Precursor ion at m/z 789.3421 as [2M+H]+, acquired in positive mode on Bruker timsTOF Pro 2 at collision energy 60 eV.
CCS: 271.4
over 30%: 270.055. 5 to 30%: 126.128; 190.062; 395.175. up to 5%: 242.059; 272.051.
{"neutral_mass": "394.1675", "precursor_ion": "C36H53N8O8S2+", "fragments": "270.055 C10H12N3O4S+; 190.062 C9H8N3O2+; 126.128 C8H16N+", "formula": "C18H26N4O4S", "rdbe": "8", "groups": "amide, sulfonamide, pyrimidine", "name": "N-cyclopentyl-N-cyclopropyl-2-{7-methanesulfonyl-4-oxo-3H,4H,5H,6H,7H,8H-pyrido[3,4-d]pyrimidin-3-yl}acetamide", "smiles": "C1Cc2c(ncn(CC(=O)N(C3CCCC3)C3CC3)c2=O)CN1S(C)(=O)=O"}
